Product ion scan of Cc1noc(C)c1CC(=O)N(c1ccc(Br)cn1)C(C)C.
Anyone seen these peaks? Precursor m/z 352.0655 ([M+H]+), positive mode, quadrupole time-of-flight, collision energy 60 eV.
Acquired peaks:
67.0429:8 (C4H5N+)
68.0508:31 (C4H6N+)
76.0193:7 (C5H2N+)
82.0663:31 (C5H8N+)
94.0533:47
96.0449:24 (C5H6NO+)
110.0609:59 (C6H8NO+)
138.0556:8 (C7H8NO2+)
143.0617:13 (C9H7N2+)
144.0684:14 (C9H8N2+)
155.9450:100 (C5H3BrN+)
157.0755:6 (C10H9N2+)
158.0831:7 (C10H10N2+)
168.0690:6
172.9716:90 (C5H6BrN2+)
196.9712:8 (C7H6BrN2+)
220.9719:21 (C9H6BrN2+)
222.9870:21 (C9H8BrN2+)
237.0025:13 (C10H10BrN2+)
248.9667:42
